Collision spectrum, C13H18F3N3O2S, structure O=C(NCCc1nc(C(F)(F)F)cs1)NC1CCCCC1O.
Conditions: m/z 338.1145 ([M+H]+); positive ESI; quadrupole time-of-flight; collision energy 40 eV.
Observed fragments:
81.070[6] 98.097[13] 148.003[16] 160.003[7] 168.010[100]
180.010[13] 197.036[19] 223.015[6]
Ion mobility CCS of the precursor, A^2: 173.6
